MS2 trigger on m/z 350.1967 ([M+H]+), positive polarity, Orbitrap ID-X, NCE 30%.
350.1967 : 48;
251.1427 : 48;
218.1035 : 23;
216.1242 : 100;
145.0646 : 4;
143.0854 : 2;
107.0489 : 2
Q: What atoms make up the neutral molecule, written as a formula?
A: C20H23N5O
Q: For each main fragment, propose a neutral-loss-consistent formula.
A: 251.1427 C18H19O+; 218.1035 C10H12N5O+; 216.1242 C11H14N5+; 145.0646 C10H9O+
Q: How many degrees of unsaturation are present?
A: 12
Q: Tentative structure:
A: CCc1ccc(C2CC(c3ccccc3OC)n3nc(N)nc3N2)cc1
